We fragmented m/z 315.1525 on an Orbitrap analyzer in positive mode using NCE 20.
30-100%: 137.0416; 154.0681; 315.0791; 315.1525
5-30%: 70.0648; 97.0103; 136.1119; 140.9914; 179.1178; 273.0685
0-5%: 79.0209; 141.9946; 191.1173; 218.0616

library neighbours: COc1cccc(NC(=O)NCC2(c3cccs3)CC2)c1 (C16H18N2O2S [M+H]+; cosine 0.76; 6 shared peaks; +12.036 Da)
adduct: [M+H-H2O]+
formula: C18H24N2O2S
fragments: 179.1178 C10H15N2O+; 154.0681 C8H12NS+; 137.0416 C8H9S+; 97.0103 C5H5S+; 70.0648 C4H8N+
smiles: CC(O)(CNC(=O)NCCCc1ccccc1)Cc1ccsc1
